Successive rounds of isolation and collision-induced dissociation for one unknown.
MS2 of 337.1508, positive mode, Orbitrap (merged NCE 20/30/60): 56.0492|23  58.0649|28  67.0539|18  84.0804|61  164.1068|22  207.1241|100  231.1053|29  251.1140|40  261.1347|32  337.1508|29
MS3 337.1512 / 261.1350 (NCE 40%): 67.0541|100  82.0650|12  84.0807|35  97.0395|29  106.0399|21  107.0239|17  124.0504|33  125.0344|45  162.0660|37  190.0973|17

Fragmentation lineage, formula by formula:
C15H21N4O5+, minus C2H4O3 gives C13H17N4O2+
Adduct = [M+H]+
Formula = C15H20N4O5
Smiles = COCCC(=O)N1CCC(NC(=O)c2cnc(C(=O)O)cn2)CC1
